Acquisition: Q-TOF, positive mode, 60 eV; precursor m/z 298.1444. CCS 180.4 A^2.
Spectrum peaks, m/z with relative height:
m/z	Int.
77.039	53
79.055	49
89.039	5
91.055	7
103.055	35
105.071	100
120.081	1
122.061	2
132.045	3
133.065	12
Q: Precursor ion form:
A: [M+H]+
Q: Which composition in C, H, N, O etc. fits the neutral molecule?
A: C18H19NO3
Q: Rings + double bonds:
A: 10
Q: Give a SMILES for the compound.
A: COC(=O)Cc1ccc(NC(=O)c2cc(C)cc(C)c2)cc1
